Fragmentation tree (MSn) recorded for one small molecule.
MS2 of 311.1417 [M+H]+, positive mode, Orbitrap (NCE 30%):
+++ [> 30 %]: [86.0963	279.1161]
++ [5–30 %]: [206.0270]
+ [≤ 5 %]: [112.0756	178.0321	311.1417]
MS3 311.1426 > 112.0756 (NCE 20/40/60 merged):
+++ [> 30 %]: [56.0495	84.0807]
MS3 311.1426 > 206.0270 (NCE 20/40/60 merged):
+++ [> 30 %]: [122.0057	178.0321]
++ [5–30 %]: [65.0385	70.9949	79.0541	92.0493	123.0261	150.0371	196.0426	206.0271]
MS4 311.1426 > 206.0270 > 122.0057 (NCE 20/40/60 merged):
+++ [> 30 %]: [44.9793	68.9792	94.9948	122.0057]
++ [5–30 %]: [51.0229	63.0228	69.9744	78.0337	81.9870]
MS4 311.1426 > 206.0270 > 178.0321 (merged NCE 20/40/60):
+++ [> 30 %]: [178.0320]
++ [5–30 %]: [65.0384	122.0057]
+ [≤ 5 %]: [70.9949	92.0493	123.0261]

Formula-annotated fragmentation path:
C15H23N2O3S+ -(C9H13NO2S)-> C6H10NO+
C15H23N2O3S+ -(C5H15NO)-> C10H8NO2S+ -(C4H4O2)-> C6H4NS+
C15H23N2O3S+ -(C5H15NO)-> C10H8NO2S+ -(CO)-> C9H8NOS+
1. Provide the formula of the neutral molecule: C15H22N2O3S
2. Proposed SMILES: CCN(CC)CC(=O)Nc1sc2c(c1C(=O)OC)CCC2
